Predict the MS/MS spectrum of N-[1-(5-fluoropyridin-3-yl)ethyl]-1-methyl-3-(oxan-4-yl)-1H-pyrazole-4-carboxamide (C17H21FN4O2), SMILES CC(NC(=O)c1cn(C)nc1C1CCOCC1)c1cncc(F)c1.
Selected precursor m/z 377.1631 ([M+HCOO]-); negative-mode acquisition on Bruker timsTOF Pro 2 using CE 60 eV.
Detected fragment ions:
s (above 30% of base peak): 96.0250 [C5H3FN-]
m (5-30%): 76.0174 [C5H2N-], 150.0237 [C7H3FN2O-]
